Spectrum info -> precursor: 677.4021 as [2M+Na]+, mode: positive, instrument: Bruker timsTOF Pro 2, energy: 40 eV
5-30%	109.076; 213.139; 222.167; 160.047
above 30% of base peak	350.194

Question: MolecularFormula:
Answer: C18H25N5O
Question: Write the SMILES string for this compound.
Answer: Cc1cc(CNC(=O)NCC2CN(C)CC2c2ccccc2)[nH]n1
Question: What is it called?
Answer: rac-1-[(3-methyl-1H-pyrazol-5-yl)methyl]-3-{[(3R,4R)-1-methyl-4-phenylpyrrolidin-3-yl]methyl}urea
